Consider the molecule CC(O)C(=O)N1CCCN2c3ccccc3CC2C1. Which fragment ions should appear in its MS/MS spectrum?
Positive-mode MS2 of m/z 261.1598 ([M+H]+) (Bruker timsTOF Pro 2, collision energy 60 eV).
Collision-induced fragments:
| m/z | rel. int. |
|---|---|
| 77.0389 | 19 |
| 91.0547 | 64 |
| 103.0548 | 12 |
| 105.0703 | 5 |
| 106.0657 | 16 |
| 115.0547 | 38 |
| 117.0592 | 94 |
| 118.0649 | 57 |
| 127.0546 | 11 |
| 128.0496 | 18 |
| 129.0572 | 8 |
| 130.0653 | 100 |
| 131.0727 | 36 |
| 132.0808 | 66 |
| 142.0658 | 5 |
| 143.0736 | 36 |
| 144.0809 | 97 |
| 146.0969 | 12 |
| 154.0658 | 7 |
| 156.0806 | 11 |
